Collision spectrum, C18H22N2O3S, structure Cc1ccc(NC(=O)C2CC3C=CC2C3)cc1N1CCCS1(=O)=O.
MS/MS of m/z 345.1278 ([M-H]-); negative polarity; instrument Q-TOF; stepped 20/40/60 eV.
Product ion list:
over 30% at m/z 187.0881 [C11H11N2O-]	345.1281 [C18H21N2O3S-]	279.0814 [C13H15N2O3S-].
5 to 30% at m/z 133.0774 [C8H9N2-]	253.1348 [C16H17N2O-]	215.1185 [C13H15N2O-].
up to 5% at m/z 185.0718 [C11H9N2O-]	159.0570 [C9H7N2O-].
